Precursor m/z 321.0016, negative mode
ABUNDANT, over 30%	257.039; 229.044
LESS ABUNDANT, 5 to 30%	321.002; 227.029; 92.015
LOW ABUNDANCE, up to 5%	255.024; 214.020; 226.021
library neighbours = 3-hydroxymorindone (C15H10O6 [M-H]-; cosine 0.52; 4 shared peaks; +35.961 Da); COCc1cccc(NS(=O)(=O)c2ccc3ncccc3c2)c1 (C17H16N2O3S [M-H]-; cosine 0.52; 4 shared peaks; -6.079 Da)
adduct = [M-H]-
neutral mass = 322.0082
formula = C13H10N2O4S2
neutral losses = O2S (sulfur dioxide) to 257.039
smiles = O=c1[nH]c(-c2ccco2)nc2sc3c(c12)CCS(=O)(=O)C3
instrument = Bruker timsTOF Pro 2
collision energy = stepped 20/40/60 eV
ccs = 169.5
